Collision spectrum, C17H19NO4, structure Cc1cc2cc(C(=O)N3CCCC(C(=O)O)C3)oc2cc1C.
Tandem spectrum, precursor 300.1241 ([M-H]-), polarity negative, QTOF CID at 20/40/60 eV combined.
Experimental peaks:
weak	143.050
medium	300.124, 256.134, 144.058
strong	145.066
